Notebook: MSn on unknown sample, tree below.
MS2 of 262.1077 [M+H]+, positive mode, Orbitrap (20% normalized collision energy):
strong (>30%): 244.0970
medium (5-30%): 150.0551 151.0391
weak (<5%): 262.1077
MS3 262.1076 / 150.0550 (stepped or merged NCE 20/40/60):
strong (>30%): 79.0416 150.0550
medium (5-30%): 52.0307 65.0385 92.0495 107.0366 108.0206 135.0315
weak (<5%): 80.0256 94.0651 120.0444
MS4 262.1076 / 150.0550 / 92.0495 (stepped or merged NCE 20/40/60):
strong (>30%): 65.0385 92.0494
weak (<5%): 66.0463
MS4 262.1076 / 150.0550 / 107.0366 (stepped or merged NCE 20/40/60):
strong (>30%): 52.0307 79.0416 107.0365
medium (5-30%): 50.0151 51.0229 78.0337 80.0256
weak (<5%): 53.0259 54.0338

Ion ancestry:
C14H16NO4+, minus C6H8O2 gives C8H8NO2+, minus C2H2O2 gives C6H6N+
C14H16NO4+, minus C6H8O2 gives C8H8NO2+, minus C2H3O gives C6H5NO+
Formula: C14H15NO4
Smiles: COc1cc(NC(=O)C2CC=CC2)ccc1C(=O)O
Name: 4-(cyclopent-3-ene-1-amido)-2-methoxybenzoic acid
